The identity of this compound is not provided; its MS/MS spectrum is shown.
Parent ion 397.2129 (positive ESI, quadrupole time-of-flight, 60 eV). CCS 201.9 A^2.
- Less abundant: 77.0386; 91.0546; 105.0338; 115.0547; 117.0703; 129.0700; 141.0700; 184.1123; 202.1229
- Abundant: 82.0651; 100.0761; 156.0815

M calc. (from [M+H]+): 397.2129 - 1.0073 = 396.2056 Da
76 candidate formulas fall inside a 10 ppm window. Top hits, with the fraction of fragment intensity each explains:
C16H28N8O2S +0.1 ppm, 100%
C20H29FN2O5 -1.1 ppm, 100%
C23H28N2O4 +1.8 ppm, 100%
Fragment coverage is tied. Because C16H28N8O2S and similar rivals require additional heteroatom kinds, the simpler C23H28N2O4 is chosen (+1.8 ppm; RDBE 11).
Main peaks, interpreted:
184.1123 C13H14N+, loss of C10H15NO4
156.0815 C11H10N+, loss of C12H19NO4
141.0700 C11H9+, loss of C12H20N2O4
129.0700 C10H9+, loss of C13H20N2O4
117.0703 C9H9+, loss of C14H20N2O4
105.0338 C7H5O+, loss of C16H24N2O3
100.0761 C5H10NO+, loss of C18H19NO3
91.0546 C7H7+, loss of C16H22N2O4; benzyl/tropylium
82.0651 C5H8N+, loss of C18H21NO4
Fragmentation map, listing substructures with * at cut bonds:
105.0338 *c1ccc(OC)cc1
91.0546 *C(*)c1ccccc1
So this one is rac-(2R,3aR,7aR)-N-[2-(4-methoxyphenoxy)ethyl]-2-phenyl-octahydrofuro[3,2-b]pyridine-4-carboxamide, C23H28N2O4, with SMILES COc1ccc(OCCNC(=O)N2CCCC3OC(c4ccccc4)CC32)cc1.
